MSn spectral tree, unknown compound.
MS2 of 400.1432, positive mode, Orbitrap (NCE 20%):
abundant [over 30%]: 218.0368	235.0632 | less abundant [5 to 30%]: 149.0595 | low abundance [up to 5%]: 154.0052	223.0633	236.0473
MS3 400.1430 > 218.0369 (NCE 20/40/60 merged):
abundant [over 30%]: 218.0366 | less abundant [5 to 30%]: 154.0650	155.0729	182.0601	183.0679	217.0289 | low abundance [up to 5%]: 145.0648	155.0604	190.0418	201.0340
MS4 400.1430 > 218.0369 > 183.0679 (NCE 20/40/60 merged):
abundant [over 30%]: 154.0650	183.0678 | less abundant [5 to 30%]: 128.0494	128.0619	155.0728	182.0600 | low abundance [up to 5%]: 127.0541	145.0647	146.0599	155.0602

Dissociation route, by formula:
C21H23ClN3O3+ -(C9H14N2O2)-> C12H9ClNO+ -(Cl)-> C12H9NO+
adduct: [M+H]+
formula: C21H22ClN3O3
smiles: CCOc1ccc(C(=O)N2CCC3(CC2)NC(=O)c2cccc(Cl)c2N3)cc1
name: 8'-CHLORO-1-(4-ETHOXYBENZOYL)-3',4'-DIHYDRO-1'H-SPIRO[PIPERIDINE-4,2'-QUINAZOLIN]-4'-ONE
